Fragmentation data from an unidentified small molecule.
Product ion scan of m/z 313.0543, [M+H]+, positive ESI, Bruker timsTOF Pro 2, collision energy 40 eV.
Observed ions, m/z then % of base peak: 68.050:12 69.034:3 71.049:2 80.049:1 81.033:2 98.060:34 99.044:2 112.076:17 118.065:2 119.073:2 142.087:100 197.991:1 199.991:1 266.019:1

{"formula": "C13H17BrN2O2", "groups": "amide; aniline nitrogen; benzene ring; aryl bromide", "smiles": "O=C(NCCNc1cccc(Br)c1)C1CCOC1"}
